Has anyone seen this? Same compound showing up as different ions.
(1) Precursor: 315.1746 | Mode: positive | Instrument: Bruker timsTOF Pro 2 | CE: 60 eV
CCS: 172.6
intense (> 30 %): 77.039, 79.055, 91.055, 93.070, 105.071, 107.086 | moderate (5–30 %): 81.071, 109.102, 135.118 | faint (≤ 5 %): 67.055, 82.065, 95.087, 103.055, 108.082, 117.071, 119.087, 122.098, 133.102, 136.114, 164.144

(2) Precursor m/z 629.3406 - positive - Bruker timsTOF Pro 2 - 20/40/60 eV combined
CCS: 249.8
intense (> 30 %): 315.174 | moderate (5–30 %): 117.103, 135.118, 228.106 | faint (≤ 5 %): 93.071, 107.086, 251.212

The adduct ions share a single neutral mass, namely 314.1673 from 315.1746 as [M+H]+; 314.1667 from 629.3406 as [2M+H]+.
formula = C15H26N2O3S
fragments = from the [M+H]+ precursor, 107.086 C8H11+, 93.070 C7H9+, 91.055 C7H7+, 79.055 C6H7+, 77.039 C6H5+
smiles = C(C(=O)NCCC)N1C2CC3CCC2(CS1(=O)=O)C3(C)C
